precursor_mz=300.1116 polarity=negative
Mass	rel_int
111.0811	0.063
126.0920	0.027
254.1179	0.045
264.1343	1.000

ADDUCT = [M+Cl]-
CANDIDATE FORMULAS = C11H21F2N3S (-0.9 ppm), C8H20ClN7O (+1.6 ppm), C13H19N3O3 (-1.7 ppm), C7H20N7O2P (+2.2 ppm), C13H22ClF2N (+5.0 ppm)
FORMULA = C13H19N3O3
CLASS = Organoheterocyclic compounds / Pyridines and derivatives
NAME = pyroxamide
SMILES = O=C(CCCCCCC(=O)Nc1cccnc1)NO
INSTRUMENT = Orbitrap ID-X
COLLISION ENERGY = 20% (normalized)
